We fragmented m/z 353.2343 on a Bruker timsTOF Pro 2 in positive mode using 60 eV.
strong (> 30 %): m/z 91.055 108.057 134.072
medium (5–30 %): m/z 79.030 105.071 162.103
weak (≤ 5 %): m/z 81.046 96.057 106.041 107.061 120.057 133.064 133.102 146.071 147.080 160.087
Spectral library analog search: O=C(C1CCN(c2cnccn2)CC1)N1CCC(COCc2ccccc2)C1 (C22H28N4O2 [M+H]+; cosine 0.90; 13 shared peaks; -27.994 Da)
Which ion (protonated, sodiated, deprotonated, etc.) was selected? [M+H]+
What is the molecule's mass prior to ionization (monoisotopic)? 352.2263
Suggest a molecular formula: C21H28N4O
Peak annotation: 162.103 C9H12N3+; 134.072 C7H8N3+; 108.057 C5H6N3+; 105.071 C8H9+; 91.055 C7H7+
Putative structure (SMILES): CC(C)C(CC(=O)NC1CCN(c2ncccn2)CC1)c1ccccc1
